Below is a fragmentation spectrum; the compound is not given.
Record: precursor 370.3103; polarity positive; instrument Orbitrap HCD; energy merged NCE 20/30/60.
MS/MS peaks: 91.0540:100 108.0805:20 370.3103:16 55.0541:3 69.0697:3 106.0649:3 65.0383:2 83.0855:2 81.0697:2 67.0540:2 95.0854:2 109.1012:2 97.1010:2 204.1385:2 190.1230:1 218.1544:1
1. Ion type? [M+H]+
2. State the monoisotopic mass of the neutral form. 369.3032
3. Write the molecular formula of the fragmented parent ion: C25H40NO+
4. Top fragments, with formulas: 108.0805 C7H10N+; 91.0540 C7H7+; 69.0697 C5H9+; 55.0541 C4H7+
5. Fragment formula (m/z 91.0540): C7H7+
6. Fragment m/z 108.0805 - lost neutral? C18H30O
7. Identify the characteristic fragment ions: 91.0540 = benzyl/tropylium
8. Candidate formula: C25H39NO
9. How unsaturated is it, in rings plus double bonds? 7
10. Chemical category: Lipids and lipid-like molecules / Fatty Acyls
11. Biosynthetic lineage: Fatty acids / Fatty amides
12. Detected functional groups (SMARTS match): amide, benzene ring, long alkyl chain
13. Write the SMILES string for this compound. CCCCCC=CCC=CCCCCCCCC(=O)NCc1ccccc1
14. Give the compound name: N-Benzyl Linoleamide
15. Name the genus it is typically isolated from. Lepidium
